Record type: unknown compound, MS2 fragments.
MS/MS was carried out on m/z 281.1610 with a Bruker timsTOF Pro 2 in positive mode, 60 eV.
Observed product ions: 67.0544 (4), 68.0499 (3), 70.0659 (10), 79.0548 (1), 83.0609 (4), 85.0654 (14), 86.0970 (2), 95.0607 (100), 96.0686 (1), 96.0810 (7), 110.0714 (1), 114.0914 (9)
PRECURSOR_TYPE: [M+H]+
Formula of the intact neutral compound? C13H20N4O3
Q: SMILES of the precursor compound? Cn1nccc1CNC(=O)CN1CCCCC(O)C1=O
